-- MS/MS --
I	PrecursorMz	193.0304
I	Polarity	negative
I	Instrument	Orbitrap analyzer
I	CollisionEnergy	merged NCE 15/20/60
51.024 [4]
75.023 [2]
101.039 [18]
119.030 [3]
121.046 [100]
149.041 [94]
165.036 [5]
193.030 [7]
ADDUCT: [M-H]-
NEUTRAL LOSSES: CO2 (carbon dioxide) to 149.041
FORMULA: C10H7FO3
SMILES: Cc1c(C(=O)O)oc2c(F)cccc12
